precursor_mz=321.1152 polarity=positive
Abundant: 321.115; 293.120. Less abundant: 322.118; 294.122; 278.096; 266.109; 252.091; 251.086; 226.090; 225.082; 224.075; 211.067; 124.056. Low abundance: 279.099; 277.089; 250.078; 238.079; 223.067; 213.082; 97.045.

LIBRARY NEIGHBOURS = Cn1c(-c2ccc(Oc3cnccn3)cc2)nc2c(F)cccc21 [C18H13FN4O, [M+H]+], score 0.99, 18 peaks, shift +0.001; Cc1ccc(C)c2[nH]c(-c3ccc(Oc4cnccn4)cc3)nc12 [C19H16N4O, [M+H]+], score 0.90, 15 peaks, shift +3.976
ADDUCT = [M+H]+
FORMULA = C18H13FN4O
FRAGMENTS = 293.120 C17H14FN4+; 225.082 C14H10FN2+; 224.075 C14H9FN2+
RDBE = 14
SMILES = Cn1c(-c2ccc(Oc3cnccn3)cc2)nc2cc(F)ccc21
INSTRUMENT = Bruker timsTOF Pro 2
COLLISION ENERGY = 20/40/60 eV combined
CCS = 177.8
